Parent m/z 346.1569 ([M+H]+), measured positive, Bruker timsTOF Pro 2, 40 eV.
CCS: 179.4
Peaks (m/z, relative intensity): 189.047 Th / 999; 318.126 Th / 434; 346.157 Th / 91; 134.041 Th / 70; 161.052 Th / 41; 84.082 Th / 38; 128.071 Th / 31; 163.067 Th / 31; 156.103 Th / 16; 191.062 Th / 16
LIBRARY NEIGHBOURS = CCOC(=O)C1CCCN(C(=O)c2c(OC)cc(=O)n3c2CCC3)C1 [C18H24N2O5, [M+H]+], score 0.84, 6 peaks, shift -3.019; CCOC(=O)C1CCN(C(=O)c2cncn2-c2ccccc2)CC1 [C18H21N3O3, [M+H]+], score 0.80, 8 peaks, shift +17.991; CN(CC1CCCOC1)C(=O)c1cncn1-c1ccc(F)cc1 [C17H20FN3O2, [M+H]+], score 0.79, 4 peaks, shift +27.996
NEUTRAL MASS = 345.1489
FORMULA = C18H20FN3O3
FRAGMENTS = 318.126 C16H17FN3O3+; 189.047 C10H6FN2O+; 161.052 C9H6FN2+; 128.071 C6H10NO2+; 84.082 C5H10N+
GROUPS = ester, amide, benzene ring, piperidine, imidazole, aryl fluoride
SMILES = O(CC)C(=O)C1CCCN(C(=O)c2cncn2-c2ccc(F)cc2)C1
